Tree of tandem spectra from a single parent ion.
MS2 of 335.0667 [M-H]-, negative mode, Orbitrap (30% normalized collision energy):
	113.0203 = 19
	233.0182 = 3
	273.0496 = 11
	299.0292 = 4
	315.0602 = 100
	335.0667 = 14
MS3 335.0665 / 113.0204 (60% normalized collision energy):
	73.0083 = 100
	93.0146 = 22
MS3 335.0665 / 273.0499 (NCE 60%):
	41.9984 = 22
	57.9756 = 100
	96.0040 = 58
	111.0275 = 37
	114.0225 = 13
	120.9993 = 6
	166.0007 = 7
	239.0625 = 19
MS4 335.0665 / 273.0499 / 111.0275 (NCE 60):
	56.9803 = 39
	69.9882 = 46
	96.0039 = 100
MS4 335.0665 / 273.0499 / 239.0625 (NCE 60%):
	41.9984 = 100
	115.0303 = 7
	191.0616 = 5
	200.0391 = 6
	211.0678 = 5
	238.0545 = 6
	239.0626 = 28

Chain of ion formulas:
C16H13F2N2O2S-, minus C10H10N2O2S gives C6H3F2-
C16H13F2N2O2S-, minus C2H3FO gives C14H10FN2OS-, minus H2S gives C14H8FN2O-
{"formula": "C16H14F2N2O2S", "smiles": "CC1(C)CC(=O)c2sc(NC(=O)c3c(F)cccc3F)nc2C1"}
